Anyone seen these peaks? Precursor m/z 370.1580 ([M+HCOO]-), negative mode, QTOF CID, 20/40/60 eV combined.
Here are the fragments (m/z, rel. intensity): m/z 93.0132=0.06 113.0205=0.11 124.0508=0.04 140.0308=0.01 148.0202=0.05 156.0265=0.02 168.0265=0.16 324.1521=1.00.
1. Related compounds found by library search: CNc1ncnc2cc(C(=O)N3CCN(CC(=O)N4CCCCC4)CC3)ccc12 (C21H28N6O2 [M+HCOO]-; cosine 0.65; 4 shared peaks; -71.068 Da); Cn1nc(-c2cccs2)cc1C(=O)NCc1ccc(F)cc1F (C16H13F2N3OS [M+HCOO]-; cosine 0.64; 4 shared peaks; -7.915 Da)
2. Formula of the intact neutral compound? C16H21F2N3O2
3. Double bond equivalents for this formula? 7
4. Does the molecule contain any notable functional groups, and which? amide, urea, benzene ring, pyrrolidine, aryl fluoride
5. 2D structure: CC(=O)N1CCC(CN(C)C(=O)NCc2cc(F)ccc2F)C1
6. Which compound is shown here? 3-[(1-acetylpyrrolidin-3-yl)methyl]-1-[(2,5-difluorophenyl)methyl]-3-methylurea
